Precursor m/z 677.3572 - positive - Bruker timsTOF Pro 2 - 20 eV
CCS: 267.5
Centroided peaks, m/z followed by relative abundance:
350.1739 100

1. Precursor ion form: [2M+Na]+
2. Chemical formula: C20H25NO3
